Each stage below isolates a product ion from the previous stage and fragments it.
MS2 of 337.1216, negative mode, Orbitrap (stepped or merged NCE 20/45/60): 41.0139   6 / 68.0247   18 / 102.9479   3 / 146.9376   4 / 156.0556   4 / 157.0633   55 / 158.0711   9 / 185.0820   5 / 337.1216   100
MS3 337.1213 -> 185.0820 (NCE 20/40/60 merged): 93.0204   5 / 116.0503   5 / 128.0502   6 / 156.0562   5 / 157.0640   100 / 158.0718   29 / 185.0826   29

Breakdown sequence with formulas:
C19H18ClN4- -(C9H9Cl)-> C10H9N4-
{"adduct": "[M-H]-", "formula": "C19H19ClN4", "smiles": "Clc1cccc(C2(CNC(c3ccccc3)c3ncn[nH]3)CC2)c1"}
